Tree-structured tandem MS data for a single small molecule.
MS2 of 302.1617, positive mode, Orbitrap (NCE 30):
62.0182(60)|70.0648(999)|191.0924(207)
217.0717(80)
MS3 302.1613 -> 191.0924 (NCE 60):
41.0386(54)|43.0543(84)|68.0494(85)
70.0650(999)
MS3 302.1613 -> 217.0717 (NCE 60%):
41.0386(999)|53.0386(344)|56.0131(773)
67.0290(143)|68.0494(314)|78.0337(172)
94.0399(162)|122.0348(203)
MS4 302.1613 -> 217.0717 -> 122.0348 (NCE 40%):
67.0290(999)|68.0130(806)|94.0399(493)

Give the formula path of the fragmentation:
C15H20N5O2+ -(C6H9NO)-> C9H11N4O+
C15H20N5O2+ -(C5H11N)-> C10H9N4O2+ -(C5H5NO)-> C5H4N3O+
1. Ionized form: [M+H]+
2. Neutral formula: C15H19N5O2
3. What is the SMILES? N#Cc1nccnc1OC1CCN(C(=O)NC2CCCC2)C1
